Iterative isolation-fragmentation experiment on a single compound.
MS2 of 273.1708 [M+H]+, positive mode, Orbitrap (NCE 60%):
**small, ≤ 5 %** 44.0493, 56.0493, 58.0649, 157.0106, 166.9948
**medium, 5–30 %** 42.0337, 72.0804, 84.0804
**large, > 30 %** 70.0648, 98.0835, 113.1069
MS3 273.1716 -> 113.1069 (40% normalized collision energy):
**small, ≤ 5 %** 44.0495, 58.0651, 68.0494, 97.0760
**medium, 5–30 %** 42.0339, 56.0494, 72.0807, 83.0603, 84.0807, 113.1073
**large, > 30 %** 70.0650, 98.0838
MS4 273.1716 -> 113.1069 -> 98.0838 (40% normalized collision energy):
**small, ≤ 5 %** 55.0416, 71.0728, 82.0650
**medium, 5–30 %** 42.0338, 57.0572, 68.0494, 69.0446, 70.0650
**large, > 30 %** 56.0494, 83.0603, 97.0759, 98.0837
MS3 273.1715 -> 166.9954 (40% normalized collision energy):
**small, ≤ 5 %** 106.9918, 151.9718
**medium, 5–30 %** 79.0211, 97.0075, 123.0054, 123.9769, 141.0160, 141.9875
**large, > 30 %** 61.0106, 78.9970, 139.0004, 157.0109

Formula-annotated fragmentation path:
C15H21N4O+ -(C9H8N2O)-> C6H13N2+ -(CH3)-> C5H10N2+
Question: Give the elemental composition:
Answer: C15H20N4O
Question: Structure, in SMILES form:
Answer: CC1CN(Cc2nc(Cc3ccccc3)no2)CCN1
